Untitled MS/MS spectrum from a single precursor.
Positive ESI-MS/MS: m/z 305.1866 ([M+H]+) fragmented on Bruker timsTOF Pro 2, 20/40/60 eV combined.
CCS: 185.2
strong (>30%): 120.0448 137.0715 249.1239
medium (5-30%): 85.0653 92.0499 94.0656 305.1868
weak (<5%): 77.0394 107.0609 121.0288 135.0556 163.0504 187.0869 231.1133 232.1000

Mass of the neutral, [M+H]+ basis: 305.1866 - 1.0073 = 304.1793 Da
Only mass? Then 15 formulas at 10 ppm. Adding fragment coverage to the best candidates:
C10H24N8OS -0.2 ppm, 76%
C17H24N2O3 +2.1 ppm, 99%
C11H25N6O2P +5.5 ppm, 76%
C10H21FN8O2 +7.1 ppm, 76%
With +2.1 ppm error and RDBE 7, C17H24N2O3 fits the fragments better than the alternatives.
Fragment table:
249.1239 C13H17N2O3+, loss of butene (C4H8)
137.0715 C7H9N2O+, loss of C10H16O2
120.0448 C7H6NO+, loss of C10H19NO2
94.0656 C6H8N+, loss of C11H17NO3
92.0499 C6H6N+, loss of C11H19NO3
85.0653 C5H9O+, loss of C12H16N2O2
The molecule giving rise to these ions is CC(C)(C)NC(=O)c1ccc(NC(=O)C2CCOCC2)cc1 (C17H24N2O3).
